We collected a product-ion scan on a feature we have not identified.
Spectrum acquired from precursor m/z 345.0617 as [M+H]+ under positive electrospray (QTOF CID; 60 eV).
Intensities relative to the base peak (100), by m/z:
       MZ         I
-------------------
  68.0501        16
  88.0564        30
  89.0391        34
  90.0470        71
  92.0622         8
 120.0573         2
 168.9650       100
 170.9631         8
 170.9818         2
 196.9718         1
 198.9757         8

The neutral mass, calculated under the [M+H]+ assumption, is 345.0617 - 1.0073 = 344.0544 Da.
The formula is C14H18BrFN2O2 (+2.5 ppm, RDBE 6).
Identify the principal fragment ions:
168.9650 C7H6Br+, loss of C7H13FN2O2
90.0470 C7H6+, loss of C7H13BrFN2O2
89.0391 C7H5+, loss of C7H14BrFN2O2
88.0564 C4H7FN+, loss of C10H12BrNO2
68.0501 C4H6N+, loss of C10H13BrFNO2
Candidate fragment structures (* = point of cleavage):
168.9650 *Cc1cc(Br)ccc1*
88.0564 *C1CC(F)CN1
68.0501 *C1CNC(*)C1
The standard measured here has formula C14H18BrFN2O2 and structure COc1ccc(Br)cc1CN(C)C(=O)C1CC(F)CN1.
